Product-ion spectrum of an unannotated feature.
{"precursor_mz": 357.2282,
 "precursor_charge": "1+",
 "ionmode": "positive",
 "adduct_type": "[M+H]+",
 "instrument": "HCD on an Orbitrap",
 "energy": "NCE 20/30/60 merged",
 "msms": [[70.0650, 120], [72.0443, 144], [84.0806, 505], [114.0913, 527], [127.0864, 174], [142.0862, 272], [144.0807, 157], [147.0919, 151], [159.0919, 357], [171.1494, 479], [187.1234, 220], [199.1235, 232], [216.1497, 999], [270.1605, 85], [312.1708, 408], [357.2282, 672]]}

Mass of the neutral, [M+H]+ basis: 357.2282 - 1.0073 = 356.2209 Da
5 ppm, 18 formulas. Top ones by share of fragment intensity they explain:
C10H26F2N10O2 +0.3 ppm, 89%
C20H28N4O2 -0.8 ppm, 100%
C11H30FN8O2P -1.2 ppm, 86%
C13H25FN10O +3.5 ppm, 90%
C13H25FN10O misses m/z 142.0862; C20H28N4O2 gets it as C7H12NO2+.
Preferred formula C20H28N4O2 -- -0.8 ppm, RDBE 9, strongest fragment support.
Reading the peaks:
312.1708 C18H22N3O2+, loss of dimethylamine or ethylamine (C2H7N)
216.1497 C13H18N3+, loss of C7H11NO2
171.1494 C9H19N2O+, loss of C11H10N2O
159.0919 C10H11N2+, loss of C10H18N2O2
142.0862 C7H12NO2+, loss of C13H17N3
114.0913 C6H12NO+, loss of C14H17N3O
84.0806 C5H10N+, loss of C15H19N3O2; tetrahydropyridinium (piperidine type)
Product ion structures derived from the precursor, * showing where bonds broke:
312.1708 *C(=O)CCCC(=O)N1CCCC(c2nc3ccc(C)cc3[nH]2)C1
216.1497 *N1CCCC(c2nc3ccc(C)cc3[nH]2)C1
142.0862 *C(=O)CCCC(=O)NCC
114.0913 *CCCC(=O)NCC
Result: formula C20H28N4O2, SMILES CCNC(=O)CCCC(=O)N1CCCC(c2nc3ccc(C)cc3[nH]2)C1
